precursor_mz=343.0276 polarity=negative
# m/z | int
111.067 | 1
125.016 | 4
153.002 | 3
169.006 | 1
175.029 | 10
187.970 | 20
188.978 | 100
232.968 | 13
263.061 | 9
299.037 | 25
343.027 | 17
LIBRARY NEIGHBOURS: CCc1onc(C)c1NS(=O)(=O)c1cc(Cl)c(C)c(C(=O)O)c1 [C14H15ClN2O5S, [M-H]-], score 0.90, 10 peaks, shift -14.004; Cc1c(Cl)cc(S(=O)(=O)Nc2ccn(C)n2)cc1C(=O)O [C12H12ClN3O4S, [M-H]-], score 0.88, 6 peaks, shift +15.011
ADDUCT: [M-H]-
FORMULA: C12H13ClN4O4S
GROUPS: carboxylic acid; sulfonamide; benzene ring; aryl chloride
SMILES: Cn1nnc(NS(=O)(=O)c2cc(Cl)c(C)c(C(=O)O)c2)c1C
INSTRUMENT: Bruker timsTOF Pro 2
COLLISION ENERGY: 20 eV
CCS: 166.4
